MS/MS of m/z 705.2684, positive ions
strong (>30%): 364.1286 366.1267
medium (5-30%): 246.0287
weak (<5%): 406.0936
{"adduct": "[2M+Na]+", "formula": "C17H24ClNO4", "fragments": "364.1286 C17H24ClNNaO4+; 246.0287 C11H10ClNNaO2+", "groups": "amide; benzene ring; aryl chloride", "smiles": "CCOC(CC(=O)NC1CCCOc2c(Cl)cccc21)OCC", "instrument": "Bruker timsTOF Pro 2", "collision_energy": "60 eV", "ccs": "257.8"}
